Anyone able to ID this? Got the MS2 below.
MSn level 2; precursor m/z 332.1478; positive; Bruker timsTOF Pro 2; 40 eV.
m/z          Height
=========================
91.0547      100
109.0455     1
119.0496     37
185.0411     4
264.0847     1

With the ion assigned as [M+H]+, the free molecule has mass 332.1478 - 1.0073 = 331.1405.
formula_candidates=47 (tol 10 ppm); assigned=C16H20F3NO3; error=+3.0 ppm; rdbe=6
Assigned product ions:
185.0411 C9H7F2O2+, loss of C7H14FNO
119.0496 C8H7O+, loss of C8H14F3NO2
91.0547 C7H7+, loss of C9H14F3NO3; benzyl/tropylium
Record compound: 2-({5-oxaspiro[3.4]octan-7-yl}amino)-2-[2-(trifluoromethoxy)phenyl]ethan-1-ol [C16H20F3NO3] OCC(NC1COC2(CCC2)C1)c1ccccc1OC(F)(F)F
